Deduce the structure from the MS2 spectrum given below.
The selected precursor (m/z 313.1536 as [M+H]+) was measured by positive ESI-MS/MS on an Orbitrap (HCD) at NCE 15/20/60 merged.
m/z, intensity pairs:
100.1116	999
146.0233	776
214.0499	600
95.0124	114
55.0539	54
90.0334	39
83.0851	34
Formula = C18H20N2O3
Smiles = N1(C(=O)c2ccccc2NC(=O)c2ccco2)CCCC(C)C1
Name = N-{2-[(3-methylpiperidin-1-yl)carbonyl]phenyl}furan-2-carboxamide
